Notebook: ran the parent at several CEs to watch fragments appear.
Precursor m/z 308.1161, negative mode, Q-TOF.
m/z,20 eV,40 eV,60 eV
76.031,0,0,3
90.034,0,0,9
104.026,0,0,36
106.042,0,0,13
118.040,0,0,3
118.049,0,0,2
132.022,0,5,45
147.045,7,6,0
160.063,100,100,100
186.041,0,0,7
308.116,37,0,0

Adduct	[M-H]-
Fragments	160.063 C7H6N5-
Formula	C16H15N5O2
Name	2-(3-methoxyphenyl)-N-[5-(pyridin-2-yl)-4H-1,2,4-triazol-3-yl]acetamide
Smiles	COc1cccc(CC(=O)Nc2nnc(-c3ccccn3)[nH]2)c1
